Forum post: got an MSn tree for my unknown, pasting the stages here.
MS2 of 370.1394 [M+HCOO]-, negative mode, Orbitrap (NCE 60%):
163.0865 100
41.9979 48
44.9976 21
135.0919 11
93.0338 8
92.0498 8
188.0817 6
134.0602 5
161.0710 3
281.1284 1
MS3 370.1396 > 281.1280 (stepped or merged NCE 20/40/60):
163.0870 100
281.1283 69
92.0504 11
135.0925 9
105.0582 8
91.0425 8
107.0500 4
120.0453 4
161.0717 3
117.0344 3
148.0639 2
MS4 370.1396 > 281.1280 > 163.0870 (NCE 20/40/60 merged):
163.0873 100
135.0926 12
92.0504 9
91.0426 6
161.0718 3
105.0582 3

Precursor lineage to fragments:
C19H20N3O5- -(C2H3NO3)-> C17H17N2O2- -(C8H6O)-> C9H11N2O-
Formula: C18H19N3O3
Smiles: CN(C)C(=O)c1cccc(NC(=O)NC2COc3ccccc32)c1
